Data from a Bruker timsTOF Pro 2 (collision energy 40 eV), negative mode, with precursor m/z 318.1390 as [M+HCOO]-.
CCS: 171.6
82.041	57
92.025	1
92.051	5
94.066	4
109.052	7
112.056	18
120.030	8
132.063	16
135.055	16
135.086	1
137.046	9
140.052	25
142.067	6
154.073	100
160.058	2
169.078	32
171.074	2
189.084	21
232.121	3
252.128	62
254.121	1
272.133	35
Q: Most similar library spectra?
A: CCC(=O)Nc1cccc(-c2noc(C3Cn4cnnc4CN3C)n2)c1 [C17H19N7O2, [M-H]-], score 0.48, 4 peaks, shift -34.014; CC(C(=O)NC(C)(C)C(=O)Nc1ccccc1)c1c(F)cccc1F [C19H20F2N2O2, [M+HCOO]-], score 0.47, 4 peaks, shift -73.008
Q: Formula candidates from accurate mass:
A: C11H17F2N5O (+2.5 ppm), C9H22F2N3O2P (-3.6 ppm), C11H20FN5S (-5.7 ppm); 10 CHNOPSFCl formulas within 10 ppm
Q: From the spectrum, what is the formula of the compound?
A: C11H17F2N5O
Q: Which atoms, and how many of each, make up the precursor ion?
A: C12H18F2N5O3-
Q: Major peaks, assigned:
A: 272.133 C11H16F2N5O-, 189.084 C8H11F2N2O-, 169.078 C8H10FN2O-, 154.073 C5H8N5O-, 140.052 C7H7FNO-, 132.063 C6H8F2N-, 112.056 C6H7FN-, 82.041 C3H4N3-
Q: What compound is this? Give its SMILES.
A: C(NC(=O)NC1CCC(F)(F)CC1)c1cnnn1C
